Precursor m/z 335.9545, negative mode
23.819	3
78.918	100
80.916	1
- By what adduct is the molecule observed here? [M-H]-
- Assigned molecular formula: C10H12BrNO5S
- Looking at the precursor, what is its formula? C10H11BrNO5S-
- Structural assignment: O=S(=O)(c1cc(C(=O)O)oc1Br)N(CC)C1CC1
- Instrument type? Bruker timsTOF Pro 2
- CE: 20 eV
- Collision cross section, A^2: 184.1
